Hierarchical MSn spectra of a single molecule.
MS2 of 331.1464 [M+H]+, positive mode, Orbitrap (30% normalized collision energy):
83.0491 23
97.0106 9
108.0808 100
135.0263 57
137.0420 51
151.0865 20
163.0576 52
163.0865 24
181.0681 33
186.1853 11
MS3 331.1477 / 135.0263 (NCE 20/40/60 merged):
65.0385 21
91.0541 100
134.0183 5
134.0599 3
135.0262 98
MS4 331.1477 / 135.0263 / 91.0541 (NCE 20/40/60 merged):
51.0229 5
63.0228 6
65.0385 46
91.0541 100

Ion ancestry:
C18H23N2O2S+, minus C10H16N2O2 gives C8H7S+, minus CS gives C7H7+
Q: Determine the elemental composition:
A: C18H22N2O2S
Q: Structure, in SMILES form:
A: Cc1ccccc1NC(=O)NCC1(c2cccs2)CCOCC1
